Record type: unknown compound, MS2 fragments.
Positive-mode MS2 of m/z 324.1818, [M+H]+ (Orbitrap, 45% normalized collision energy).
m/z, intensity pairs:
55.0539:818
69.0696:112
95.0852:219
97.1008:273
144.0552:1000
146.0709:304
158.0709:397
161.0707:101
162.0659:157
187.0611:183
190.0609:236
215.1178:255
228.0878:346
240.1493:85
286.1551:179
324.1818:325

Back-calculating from [M+H]+, 324.1818 - 1.0073 yields a neutral mass of 323.1745 Da.
Only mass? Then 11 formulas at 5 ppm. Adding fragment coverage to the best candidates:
C18H21N5O -0.3 ppm, 91%
C10H23ClFN9 -1.2 ppm, 53%
C15H22FN5O2 -3.8 ppm, 83%
Top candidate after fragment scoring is C18H21N5O at -0.3 ppm with RDBE 11.
Observed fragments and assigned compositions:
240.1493 C15H18N3+, loss of C3H4N2O
228.0878 C11H10N5O+, loss of C7H12
158.0709 C9H8N3+, loss of C9H14N2O
146.0709 C8H8N3+, loss of C10H14N2O
144.0552 C8H6N3+, loss of C10H16N2O
97.1008 C7H13+, loss of C11H9N5O
95.0852 C7H11+, loss of C11H11N5O
69.0696 C5H9+, loss of C13H13N5O
55.0539 C4H7+, loss of C14H15N5O
Candidate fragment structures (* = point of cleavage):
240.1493 *c1nnc(NCC2CCCCC2)c2ccccc12
228.0878 *Nc1nnc(-c2nnc(C)o2)c2ccccc12
158.0709 *CNc1nnc(*)c2ccccc12
146.0709 *Nc1nnc(*)c2ccccc12
Verdict: N-(CYCLOHEXYLMETHYL)-4-(5-METHYL-1,3,4-OXADIAZOL-2-YL)PHTHALAZIN-1-AMINE, formula C18H21N5O, SMILES N(CC1CCCCC1)c1nnc(-c2nnc(C)o2)c2ccccc12.
